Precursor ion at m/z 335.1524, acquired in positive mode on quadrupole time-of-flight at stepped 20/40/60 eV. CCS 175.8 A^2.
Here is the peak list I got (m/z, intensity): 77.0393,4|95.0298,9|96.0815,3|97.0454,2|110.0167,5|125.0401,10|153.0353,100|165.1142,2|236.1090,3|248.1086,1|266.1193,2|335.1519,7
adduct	[M+H]+
formula	C16H19FN4O3
smiles	COc1ccc(C(=O)N2CCCC(O)(Cn3ccnn3)C2)cc1F
